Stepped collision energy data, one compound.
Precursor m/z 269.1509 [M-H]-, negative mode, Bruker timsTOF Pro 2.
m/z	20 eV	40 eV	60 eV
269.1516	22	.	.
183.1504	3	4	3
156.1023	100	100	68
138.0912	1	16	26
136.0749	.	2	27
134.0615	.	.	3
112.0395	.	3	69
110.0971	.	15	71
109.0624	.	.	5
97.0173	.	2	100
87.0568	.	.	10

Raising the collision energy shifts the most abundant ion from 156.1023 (C8H14NO2-) to 97.0173 (C4H3NO2-).
fragments	156.1023 C8H14NO2-; 138.0912 C8H12NO-; 136.0749 C8H10NO-; 112.0395 C5H6NO2-; 110.0971 C7H12N-; 97.0173 C4H3NO2-
formula	C13H22N2O4
smiles	CC(=O)N(C)CC(=O)N1CCCCC1CCC(=O)O
